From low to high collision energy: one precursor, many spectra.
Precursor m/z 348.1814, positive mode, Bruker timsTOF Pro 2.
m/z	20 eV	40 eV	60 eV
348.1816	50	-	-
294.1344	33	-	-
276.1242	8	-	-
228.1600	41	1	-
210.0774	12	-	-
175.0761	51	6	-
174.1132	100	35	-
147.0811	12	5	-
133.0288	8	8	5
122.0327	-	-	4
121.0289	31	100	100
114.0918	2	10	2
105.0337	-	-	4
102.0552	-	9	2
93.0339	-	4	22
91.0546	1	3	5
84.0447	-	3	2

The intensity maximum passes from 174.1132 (C8H16NO3+) at low energy to 121.0289 (C7H5O2+) at high energy.
adduct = [M+H]+
formula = C19H25NO5
smiles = O=C(O)CCN(C(=O)c1ccccc1OCC1CC1)C1CCOCC1
